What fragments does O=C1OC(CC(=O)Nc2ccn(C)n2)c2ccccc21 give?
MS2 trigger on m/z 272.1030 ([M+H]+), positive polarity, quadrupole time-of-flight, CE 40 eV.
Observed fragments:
96.056 20
98.072 52
103.054 24
124.051 91
131.049 44
133.029 100
157.029 23
212.082 46
Collision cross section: 161.0
